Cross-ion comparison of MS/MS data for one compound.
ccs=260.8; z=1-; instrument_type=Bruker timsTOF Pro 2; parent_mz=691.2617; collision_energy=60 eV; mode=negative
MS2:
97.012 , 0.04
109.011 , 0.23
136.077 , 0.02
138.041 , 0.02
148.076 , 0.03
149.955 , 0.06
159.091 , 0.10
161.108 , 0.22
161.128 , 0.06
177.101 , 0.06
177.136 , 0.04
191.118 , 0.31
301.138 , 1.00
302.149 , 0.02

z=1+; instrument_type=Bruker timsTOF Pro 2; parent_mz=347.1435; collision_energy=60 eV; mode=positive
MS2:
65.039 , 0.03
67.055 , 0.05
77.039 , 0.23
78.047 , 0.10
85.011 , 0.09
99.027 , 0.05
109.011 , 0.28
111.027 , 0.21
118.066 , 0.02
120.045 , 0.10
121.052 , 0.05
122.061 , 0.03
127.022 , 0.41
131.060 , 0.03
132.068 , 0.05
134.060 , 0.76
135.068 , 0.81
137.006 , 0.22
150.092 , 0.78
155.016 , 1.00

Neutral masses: 346.1345 from 691.2617 as [2M-H]-; 346.1362 from 347.1435 as [M+H]+.
- Empirical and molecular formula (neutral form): C18H22N2O3S
- Major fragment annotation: from the [M+H]+ precursor, 155.016 C7H7O2S+, 150.092 C9H12NO+, 135.068 C8H9NO+, 134.060 C8H8NO+, 127.022 C6H7OS+
- What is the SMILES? COc1ccccc1N1CCN(Cc2cc(C(=O)O)sc2C)CC1
- Putative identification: 4-{[4-(2-methoxyphenyl)piperazin-1-yl]methyl}-5-methylthiophene-2-carboxylic acid
